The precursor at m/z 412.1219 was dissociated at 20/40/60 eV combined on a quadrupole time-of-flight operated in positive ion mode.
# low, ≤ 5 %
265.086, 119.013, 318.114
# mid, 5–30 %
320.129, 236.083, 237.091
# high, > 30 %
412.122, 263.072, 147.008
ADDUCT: [M+H]+
NEUTRAL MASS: 411.1140
PRECURSOR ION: C22H22NO5S+
FRAGMENTS: 320.129 C20H18NO3+, 265.086 C17H13O3+, 263.072 C17H11O3+, 237.091 C16H13O2+, 236.083 C16H12O2+
FORMULA: C22H21NO5S
RDBE: 13
GROUPS: amide, benzene ring
SMILES: Cc1c(-c2ccccc2)oc2c(C(=O)NCC3CCS(=O)(=O)C3)cccc2c1=O
NAME: N-[(1,1-dioxo-1lambda6-thiolan-3-yl)methyl]-3-methyl-4-oxo-2-phenyl-4H-chromene-8-carboxamide
